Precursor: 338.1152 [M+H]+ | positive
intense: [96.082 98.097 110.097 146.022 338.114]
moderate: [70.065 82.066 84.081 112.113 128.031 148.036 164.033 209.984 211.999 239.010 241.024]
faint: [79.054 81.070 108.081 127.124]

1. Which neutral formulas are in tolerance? C13H18F3N3O2S (+2.2 ppm), C13H21FNO6P (-3.3 ppm), C12H20ClF4NO3 (+3.4 ppm); 71 CHNOPSFCl formulas within 10 ppm
2. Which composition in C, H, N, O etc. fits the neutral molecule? C13H18F3N3O2S
3. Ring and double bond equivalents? 5
4. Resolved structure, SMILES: CN1CCCC(CNS(=O)(=O)c2ccc(C(F)(F)F)nc2)C1
5. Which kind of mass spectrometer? Bruker timsTOF Pro 2
6. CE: 40 eV
7. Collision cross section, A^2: 179.5
